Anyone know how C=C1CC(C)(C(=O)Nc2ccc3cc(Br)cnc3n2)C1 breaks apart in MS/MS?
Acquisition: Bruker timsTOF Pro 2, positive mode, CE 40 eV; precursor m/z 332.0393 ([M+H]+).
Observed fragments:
mz:77.039 ab:131 | mz:79.055 ab:790 | mz:81.071 ab:1000 | mz:109.065 ab:56
mz:145.063 ab:33 | mz:206.956 ab:353 | mz:223.982 ab:341 | mz:235.983 ab:66
mz:249.962 ab:479 | mz:259.983 ab:40 | mz:287.019 ab:92
CCS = 170.1
